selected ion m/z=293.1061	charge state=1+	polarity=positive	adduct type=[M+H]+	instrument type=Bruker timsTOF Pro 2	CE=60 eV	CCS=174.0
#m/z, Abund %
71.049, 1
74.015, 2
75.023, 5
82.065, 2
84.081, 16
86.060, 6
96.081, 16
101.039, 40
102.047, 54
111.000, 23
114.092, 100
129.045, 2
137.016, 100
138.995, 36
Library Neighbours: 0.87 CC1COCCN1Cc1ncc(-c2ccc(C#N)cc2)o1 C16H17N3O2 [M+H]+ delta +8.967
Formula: C15H17ClN2O2
Smiles: OC1CCCN(Cc2ncc(-c3ccc(Cl)cc3)o2)C1
